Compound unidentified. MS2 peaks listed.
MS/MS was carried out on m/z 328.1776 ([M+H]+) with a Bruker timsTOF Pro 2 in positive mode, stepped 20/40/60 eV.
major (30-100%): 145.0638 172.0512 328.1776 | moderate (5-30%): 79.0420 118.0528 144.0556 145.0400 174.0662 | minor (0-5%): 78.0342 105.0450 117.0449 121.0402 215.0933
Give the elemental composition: C17H21N5O2. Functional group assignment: amide, lactam, pyridine, piperazine, pyrazole. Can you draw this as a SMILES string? CC(C)CC1C(=O)NCCN1C(=O)c1cnn(-c2ccncc2)c1. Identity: 3-(2-methylpropyl)-4-[1-(pyridin-4-yl)-1H-pyrazole-4-carbonyl]piperazin-2-one.
